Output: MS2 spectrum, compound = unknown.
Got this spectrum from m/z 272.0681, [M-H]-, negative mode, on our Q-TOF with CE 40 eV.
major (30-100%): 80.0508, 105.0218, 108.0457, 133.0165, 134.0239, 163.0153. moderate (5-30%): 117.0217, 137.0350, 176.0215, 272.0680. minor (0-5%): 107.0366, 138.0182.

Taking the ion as [M-H]-, the neutral mass is 272.0681 + 1.0073 = 273.0754 Da.
How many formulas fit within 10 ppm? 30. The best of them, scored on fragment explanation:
C13H11N3O4 +1.5 ppm, 100%
C10H12FN3O5 -2.6 ppm, 100%
C11H16NO5P -4.5 ppm, 96%
C8H12ClN7O2 +4.7 ppm, 99%
Rather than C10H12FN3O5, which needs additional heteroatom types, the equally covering C13H11N3O4 is selected (+1.5 ppm, RDBE 10).
Taking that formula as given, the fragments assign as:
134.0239 C7H4NO2-, loss of C6H6N2O2
133.0165 C7H3NO2-, loss of C6H7N2O2
108.0457 C6H6NO-, loss of C7H4N2O3
105.0218 C6H3NO-, loss of C7H7N2O3
80.0508 C5H6N-, loss of C8H4N2O4
Fragment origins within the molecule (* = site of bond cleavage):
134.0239 *C(=O)c1ccn(C)c(=O)c1
108.0457 *c1ccn(C)c(=O)c1
105.0218 *c1ccc([N+](*)=O)cc1
Result: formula C13H11N3O4, SMILES Cn1ccc(C(=O)Nc2ccc([N+](=O)[O-])cc2)cc1=O
